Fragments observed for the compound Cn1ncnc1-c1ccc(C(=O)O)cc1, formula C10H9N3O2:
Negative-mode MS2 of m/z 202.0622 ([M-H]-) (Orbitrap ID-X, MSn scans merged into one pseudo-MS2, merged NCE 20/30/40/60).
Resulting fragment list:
| m/z | rel. int. |
|---|---|
| 41.0143 | 39 |
| 102.0347 | 522 |
| 116.0505 | 94 |
| 143.0482 | 33 |
| 144.0564 | 999 |
| 158.0721 | 491 |
| 202.0619 | 122 |
